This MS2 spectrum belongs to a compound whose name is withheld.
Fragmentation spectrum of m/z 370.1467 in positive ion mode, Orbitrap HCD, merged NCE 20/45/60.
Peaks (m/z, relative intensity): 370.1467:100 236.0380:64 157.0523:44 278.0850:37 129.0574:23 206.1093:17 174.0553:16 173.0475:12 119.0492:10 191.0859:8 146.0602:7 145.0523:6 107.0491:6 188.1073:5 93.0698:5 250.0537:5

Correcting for [M+H]+, the parent compound comes out at 370.1467 - 1.0073 = 369.1394 Da.
Accurate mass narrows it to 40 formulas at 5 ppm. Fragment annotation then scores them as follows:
C13H19N7O6 -0.7 ppm, 91%
C21H23NO3S -1.2 ppm, 100%
C12H25FN5O3PS -1.5 ppm, 96%
C16H18F3N5O2 -5.0 ppm, 97%
Of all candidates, C21H23NO3S explains the product ions best (-1.2 ppm, RDBE 11).
Product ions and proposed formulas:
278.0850 C14H16NO3S+, loss of C7H8
236.0380 C11H10NO3S+, loss of C10H14
206.1093 C16H14+, loss of C5H10NO3S
191.0859 C15H11+, loss of C6H13NO3S
188.1073 C12H14NO+, loss of C9H10O2S
107.0491 C7H7O+, loss of C14H17NO2S
93.0698 C7H9+, loss of C14H15NO3S
Annotation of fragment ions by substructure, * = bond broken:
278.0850 *C1=C(c2ccc(S(C)(=O)=O)cc2)CN(CCC)C1=O
236.0380 *C1=C(c2ccc(S(C)(=O)=O)cc2)CN(*)C1=O
188.1073 *CN1CC(*)=C(c2ccc(C)cc2)C1=O
93.0698 *c1ccc(C)cc1
Assigned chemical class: Phenylpropanoids and polyketides / Stilbenes
On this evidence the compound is Imrecoxib (C21H23NO3S), SMILES CCCN1CC(c2ccc(S(C)(=O)=O)cc2)=C(c2ccc(C)cc2)C1=O.
